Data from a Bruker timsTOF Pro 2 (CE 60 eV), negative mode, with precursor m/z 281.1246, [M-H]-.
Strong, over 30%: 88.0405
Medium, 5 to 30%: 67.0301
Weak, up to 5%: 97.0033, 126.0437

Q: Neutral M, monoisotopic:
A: 282.1328
Q: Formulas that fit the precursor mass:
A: C12H26O3S2 (-1.6 ppm), C12H18N4O4 (-3.3 ppm), C11H21F2N2O2P (+3.6 ppm), C15H17F3N2 (-8.9 ppm), C13H16F2N4O (+9.4 ppm); 20 CHNOPSFCl formulas within 10 ppm
Q: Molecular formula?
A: C12H18N4O4
Q: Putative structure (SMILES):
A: CC(NC(=O)CN(C)C(=O)C(C)n1cccn1)C(=O)O
